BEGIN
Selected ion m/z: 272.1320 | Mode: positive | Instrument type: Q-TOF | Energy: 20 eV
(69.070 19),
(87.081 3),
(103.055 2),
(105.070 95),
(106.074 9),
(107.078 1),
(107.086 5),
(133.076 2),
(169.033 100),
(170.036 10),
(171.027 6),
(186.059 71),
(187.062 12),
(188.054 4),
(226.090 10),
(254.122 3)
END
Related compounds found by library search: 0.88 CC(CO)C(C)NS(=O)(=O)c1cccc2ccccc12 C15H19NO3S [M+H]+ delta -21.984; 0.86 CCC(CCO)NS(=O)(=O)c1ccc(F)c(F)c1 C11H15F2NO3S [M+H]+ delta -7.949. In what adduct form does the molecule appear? [M+H]+. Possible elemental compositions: C11H15F2N5O (+0.9 ppm), C13H21NO3S (+1.9 ppm), C8H22ClN5OS (+5.0 ppm), C9H20F2N3O2P (-5.2 ppm); 15 CHNOPSFCl formulas within 10 ppm. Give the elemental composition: C13H21NO3S. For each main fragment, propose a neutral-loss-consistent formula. 226.090 C11H16NO2S+, 186.059 C8H12NO2S+, 169.033 C8H9O2S+, 107.086 C8H11+, 105.070 C8H9+, 69.070 C5H9+. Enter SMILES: CCC(CCO)NS(=O)(=O)c1cc(C)ccc1C.
